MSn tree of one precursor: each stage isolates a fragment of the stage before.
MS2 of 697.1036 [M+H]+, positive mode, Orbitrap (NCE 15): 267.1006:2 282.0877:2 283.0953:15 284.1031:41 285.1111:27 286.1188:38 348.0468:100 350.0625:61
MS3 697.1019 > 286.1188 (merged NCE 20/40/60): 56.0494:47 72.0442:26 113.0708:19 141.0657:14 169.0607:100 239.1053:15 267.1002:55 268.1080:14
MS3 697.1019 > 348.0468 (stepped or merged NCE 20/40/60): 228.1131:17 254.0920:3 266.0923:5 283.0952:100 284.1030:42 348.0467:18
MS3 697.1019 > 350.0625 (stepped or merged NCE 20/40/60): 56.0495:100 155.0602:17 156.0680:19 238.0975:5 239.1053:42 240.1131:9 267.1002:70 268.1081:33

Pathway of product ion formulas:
C30H29N6O6S4+ -(C15H15N3O3S2)-> C15H14N3O3S2+
C30H29N6O6S4+ -(C15H13N3O3S2)-> C15H16N3O3S2+
- Which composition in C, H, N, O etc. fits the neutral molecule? C30H28N6O6S4
- State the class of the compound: Organoheterocyclic compounds > Indoles and derivatives
- Write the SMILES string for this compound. CN1C(=O)C23CC4(C56CC78SSC(CO)(C(=O)N7C5Nc5ccccc56)N(C)C8=O)c5ccccc5NC4N2C(=O)C1(CO)SS3
- Compound: Chaetocin
